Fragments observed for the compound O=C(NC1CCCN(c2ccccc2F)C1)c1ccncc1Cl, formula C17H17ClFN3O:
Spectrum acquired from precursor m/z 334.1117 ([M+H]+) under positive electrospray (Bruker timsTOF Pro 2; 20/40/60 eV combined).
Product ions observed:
178.103 100 C11H13FN+
334.112 48 C17H18ClFN3O+
122.041 29 C7H5FN+
139.991 17 C6H3ClNO+
150.072 17 C9H9FN+
223.064 14 C11H12ClN2O+
136.057 12 C8H7FN+
124.057 10 C7H7FN+
111.996 9
95.030 7 C6H4F+
176.088 6 C11H11FN+
148.056 5 C9H7FN+
109.045 4 C7H6F+
84.984 3
